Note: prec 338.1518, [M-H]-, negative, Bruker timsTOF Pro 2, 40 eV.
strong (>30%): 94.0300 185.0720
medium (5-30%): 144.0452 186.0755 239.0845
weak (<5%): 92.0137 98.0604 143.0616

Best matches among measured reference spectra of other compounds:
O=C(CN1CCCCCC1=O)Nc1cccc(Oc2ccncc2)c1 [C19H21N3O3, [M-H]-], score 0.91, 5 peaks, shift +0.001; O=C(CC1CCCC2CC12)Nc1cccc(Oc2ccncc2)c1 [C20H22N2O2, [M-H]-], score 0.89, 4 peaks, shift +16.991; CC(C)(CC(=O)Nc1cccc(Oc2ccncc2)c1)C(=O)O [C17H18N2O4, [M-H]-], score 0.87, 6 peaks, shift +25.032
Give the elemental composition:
C19H21N3O3
Major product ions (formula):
239.0845 C14H11N2O2-, 185.0720 C11H9N2O-, 144.0452 C9H6NO-, 94.0300 C5H4NO-
Identify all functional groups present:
amide; benzene ring; pyridine
Annotated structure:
CC1CC1C(=O)NCCC(=O)Nc1cccc(Oc2ccncc2)c1
